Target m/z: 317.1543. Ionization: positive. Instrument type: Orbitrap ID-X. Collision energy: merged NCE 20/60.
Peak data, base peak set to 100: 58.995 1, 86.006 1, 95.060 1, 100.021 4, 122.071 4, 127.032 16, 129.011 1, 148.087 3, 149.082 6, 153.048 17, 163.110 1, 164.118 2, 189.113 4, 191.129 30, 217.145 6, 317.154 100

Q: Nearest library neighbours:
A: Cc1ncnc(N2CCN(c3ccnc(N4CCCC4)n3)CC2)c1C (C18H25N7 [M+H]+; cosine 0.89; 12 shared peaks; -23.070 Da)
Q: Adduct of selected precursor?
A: [M+H]+
Q: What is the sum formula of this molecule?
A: C15H20N6S
Q: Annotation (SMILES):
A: c1cc(N2CCN(c3nccs3)CC2)nc(N2CCCC2)n1
